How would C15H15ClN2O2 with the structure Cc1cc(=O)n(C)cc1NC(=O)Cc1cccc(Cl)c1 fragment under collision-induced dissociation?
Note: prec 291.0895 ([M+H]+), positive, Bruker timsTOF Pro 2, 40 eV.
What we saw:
94.0654  7% C6H8N+, 95.0608  5% C5H7N2+, 96.0683  4% C5H8N2+, 98.0602  2%, 111.0687  3%, 112.0758  3%, 121.0764  7% C7H9N2+, 123.0557  5% C6H7N2O+, 124.0632  18% C6H8N2O+, 125.0158  9% C7H6Cl+, 137.0721  2%, 138.0793  42% C7H10N2O+, 139.0871  92% C7H11N2O+, 140.0712  13%, 165.0664  100% C8H9N2O2+, 273.0796  3% C15H14ClN2O+, 291.0900  24% C15H16ClN2O2+
